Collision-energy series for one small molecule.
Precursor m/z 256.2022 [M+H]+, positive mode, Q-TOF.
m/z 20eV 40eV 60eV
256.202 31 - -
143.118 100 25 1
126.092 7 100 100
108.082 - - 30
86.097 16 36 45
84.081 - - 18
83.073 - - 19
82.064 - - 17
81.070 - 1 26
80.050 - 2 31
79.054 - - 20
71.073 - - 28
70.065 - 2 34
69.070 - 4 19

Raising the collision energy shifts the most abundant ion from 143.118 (C7H15N2O+) to 126.092 (C7H12NO+).
Q: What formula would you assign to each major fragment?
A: 143.118 C7H15N2O+, 126.092 C7H12NO+, 108.082 C7H10N+, 86.097 C5H12N+, 84.081 C5H10N+, 83.073 C5H9N+, 82.064 C5H8N+, 81.070 C6H9+
Q: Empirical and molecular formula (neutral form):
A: C13H25N3O2
Q: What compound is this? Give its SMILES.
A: C(C)(C)(C)C(N)C(=O)N1CCCC(CC(N)=O)C1
